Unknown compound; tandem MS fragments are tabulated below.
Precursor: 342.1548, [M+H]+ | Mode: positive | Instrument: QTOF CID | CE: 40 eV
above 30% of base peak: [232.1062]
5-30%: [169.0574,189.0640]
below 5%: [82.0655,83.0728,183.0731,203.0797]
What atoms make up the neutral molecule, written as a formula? C15H18F3N5O. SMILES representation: FC(F)(F)c1cc(C2CCCN(Cc3nnc(C4CC4)o3)C2)n[nH]1. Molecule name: 1-[(5-cyclopropyl-1,3,4-oxadiazol-2-yl)methyl]-3-[5-(trifluoromethyl)-1H-pyrazol-3-yl]piperidine.
